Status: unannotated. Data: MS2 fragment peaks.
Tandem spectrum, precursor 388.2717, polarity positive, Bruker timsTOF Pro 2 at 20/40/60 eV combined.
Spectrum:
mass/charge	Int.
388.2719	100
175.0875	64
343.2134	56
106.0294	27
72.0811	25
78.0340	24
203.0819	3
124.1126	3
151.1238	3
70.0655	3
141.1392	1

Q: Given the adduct [M+H]+, what is the neutral mass? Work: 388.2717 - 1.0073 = 387.2644 Da.
Formula: C21H33N5O2, +2.6 ppm, RDBE 8 (one of 20 candidates at 10 ppm).
What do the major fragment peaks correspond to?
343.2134 C19H27N4O2+, loss of dimethylamine or ethylamine (C2H7N)
203.0819 C11H11N2O2+, loss of C10H23N3
175.0875 C10H11N2O+, loss of C11H23N3O
124.1126 C8H14N+, loss of C13H20N4O2
106.0294 C6H4NO+, loss of C15H30N4O
78.0340 C5H4N+, loss of C16H30N4O2
72.0811 C4H10N+, loss of C17H24N4O2
Substructure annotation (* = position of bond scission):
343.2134 *CCN1CCC(CNC(=O)C2CCCN2C(=O)c2ccccn2)CC1
203.0819 *C(=O)C1CCCN1C(=O)c1ccccn1
175.0875 *C1CCCN1C(=O)c1ccccn1
124.1126 *CCN1CCC(C*)CC1
Taken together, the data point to (2S)-N-({1-[2-(dimethylamino)ethyl]piperidin-4-yl}methyl)-1-(pyridine-2-carbonyl)pyrrolidine-2-carboxamide (C21H33N5O2; CN(C)CCN1CCC(CNC(=O)C2CCCN2C(=O)c2ccccn2)CC1).
